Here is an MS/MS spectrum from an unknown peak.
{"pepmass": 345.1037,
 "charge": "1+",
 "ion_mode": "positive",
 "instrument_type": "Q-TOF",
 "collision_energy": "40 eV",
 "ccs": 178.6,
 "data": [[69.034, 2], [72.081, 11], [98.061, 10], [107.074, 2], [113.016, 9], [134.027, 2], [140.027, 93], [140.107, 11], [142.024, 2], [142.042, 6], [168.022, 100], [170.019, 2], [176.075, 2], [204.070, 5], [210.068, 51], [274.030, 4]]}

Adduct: [M+H]+
Formula: C15H21ClN2O3S
Smiles: Cc1ccc(Cl)c(NC(=O)CCCS(=O)(=O)N2CCCC2)c1
